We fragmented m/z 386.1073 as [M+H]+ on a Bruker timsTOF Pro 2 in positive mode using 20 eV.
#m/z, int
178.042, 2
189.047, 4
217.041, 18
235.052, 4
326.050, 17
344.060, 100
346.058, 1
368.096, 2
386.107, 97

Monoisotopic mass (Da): 385.0993
What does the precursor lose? C3H6 (propene) to 344.060
Top-ranked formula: C20H17ClFN3O2
What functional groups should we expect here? amide; benzene ring; aryl fluoride; aryl chloride
Best-matching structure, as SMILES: c1cc(F)cc(-n2ccc(=O)c(C(=O)N(c3ccc(Cl)cc3)C(C)C)n2)c1
Compound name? N-(4-chlorophenyl)-1-(3-fluorophenyl)-4-oxo-N-(propan-2-yl)-1,4-dihydropyridazine-3-carboxamide
